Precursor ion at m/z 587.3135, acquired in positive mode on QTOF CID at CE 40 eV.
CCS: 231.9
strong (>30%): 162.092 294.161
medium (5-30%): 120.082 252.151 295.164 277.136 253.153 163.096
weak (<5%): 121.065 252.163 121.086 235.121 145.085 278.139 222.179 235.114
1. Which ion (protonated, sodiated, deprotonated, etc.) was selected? [2M+H]+
2. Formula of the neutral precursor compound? C18H19N3O
3. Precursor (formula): C36H39N6O2+
4. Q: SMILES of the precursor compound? c1c(C#N)cccc1CNCCc1ccc(NC(C)=O)cc1
5. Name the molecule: N-[4-(2-{[(3-cyanophenyl)methyl]amino}ethyl)phenyl]acetamide
